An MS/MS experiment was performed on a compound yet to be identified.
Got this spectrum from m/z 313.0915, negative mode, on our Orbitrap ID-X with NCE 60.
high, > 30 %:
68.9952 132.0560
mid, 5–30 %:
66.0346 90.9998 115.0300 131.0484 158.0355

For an [M-H]- ion, the uncharged species has mass 313.0915 + 1.0073 = 314.0988 Da.
5 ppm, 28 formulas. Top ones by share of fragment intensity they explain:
C13H13F3N4O2 -0.9 ppm, 100%
C8H14ClF3N8 +1.8 ppm, 57%
C16H12F2N4O +2.7 ppm, 59%
Under C13H13F3N4O2, m/z 68.9952 reads as CF3-; under C16H12F2N4O it has no valid formula.
Going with C13H13F3N4O2 here - most fragments fit it, -0.9 ppm off, RDBE 8.
Key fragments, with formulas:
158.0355 C8H4N3O-, loss of C5H8F3NO
132.0560 C7H6N3-, loss of C6H6F3NO2
131.0484 C7H5N3-, loss of C6H7F3NO2
115.0300 C7H3N2-, loss of C6H9F3N2O2
90.9998 C3HF2O-, loss of C10H11FN4O
68.9952 CF3-, loss of C12H12N4O2
66.0346 C4H4N-, loss of C9H8F3N3O2
Assign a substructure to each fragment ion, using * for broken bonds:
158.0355 *C(=O)c1cnn2ccc(N)cc12
132.0560 *c1cnn2ccc(N)cc12
131.0484 *c1cnn2ccc(N)cc12
115.0300 *c1ccn2ncc(*)c2c1
Pretty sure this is Nc1ccn2ncc(C(=O)N3CCOC(C(F)(F)F)C3)c2c1 - formula checks out as C13H13F3N4O2.
